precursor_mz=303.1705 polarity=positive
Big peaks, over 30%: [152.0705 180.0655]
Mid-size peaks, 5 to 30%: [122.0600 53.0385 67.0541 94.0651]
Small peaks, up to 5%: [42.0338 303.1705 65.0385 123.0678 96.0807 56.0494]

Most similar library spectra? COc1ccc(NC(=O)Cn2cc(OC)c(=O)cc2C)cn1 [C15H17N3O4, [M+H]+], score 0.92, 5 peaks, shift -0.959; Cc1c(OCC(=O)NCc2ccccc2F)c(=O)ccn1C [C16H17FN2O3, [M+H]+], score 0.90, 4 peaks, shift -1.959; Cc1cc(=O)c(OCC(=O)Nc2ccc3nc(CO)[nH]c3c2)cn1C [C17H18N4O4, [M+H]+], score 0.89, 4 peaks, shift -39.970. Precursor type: [M+H]+. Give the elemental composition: C17H22N2O3. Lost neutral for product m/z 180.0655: C8H13N. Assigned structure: COc1cn(CC(=O)NCC2CC3C=CC2C3)c(C)cc1=O. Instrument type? Orbitrap ID-X, MSn scans merged into one pseudo-MS2. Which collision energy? stepped or merged NCE 20/30/40/60.
